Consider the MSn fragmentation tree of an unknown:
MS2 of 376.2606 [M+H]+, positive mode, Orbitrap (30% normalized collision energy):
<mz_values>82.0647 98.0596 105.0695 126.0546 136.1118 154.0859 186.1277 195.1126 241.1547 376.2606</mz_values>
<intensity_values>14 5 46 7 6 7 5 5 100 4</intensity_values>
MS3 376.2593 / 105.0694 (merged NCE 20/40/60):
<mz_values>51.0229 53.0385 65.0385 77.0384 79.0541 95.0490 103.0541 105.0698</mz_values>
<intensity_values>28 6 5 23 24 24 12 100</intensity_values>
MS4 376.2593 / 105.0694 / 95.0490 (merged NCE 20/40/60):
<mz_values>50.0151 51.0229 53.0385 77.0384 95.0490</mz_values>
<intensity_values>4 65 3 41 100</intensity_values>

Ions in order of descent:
C21H34N3O3+, minus C13H25N3O3 gives C8H9+
What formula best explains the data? C21H33N3O3. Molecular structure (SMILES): CCOC1CC(CNC(=O)N(C)Cc2cccc(C)c2)(N2CCOCC2)C1.
